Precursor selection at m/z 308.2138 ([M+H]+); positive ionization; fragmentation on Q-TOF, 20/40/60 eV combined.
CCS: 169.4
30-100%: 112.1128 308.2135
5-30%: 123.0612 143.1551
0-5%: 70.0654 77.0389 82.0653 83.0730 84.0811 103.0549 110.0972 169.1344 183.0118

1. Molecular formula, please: C17H26FN3O
2. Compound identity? 1-[(3-fluoro-4-methylphenyl)methyl]-3-methyl-3-[(1-methylpiperidin-4-yl)methyl]urea
3. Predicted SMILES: Cc1ccc(CNC(=O)N(C)CC2CCN(C)CC2)cc1F
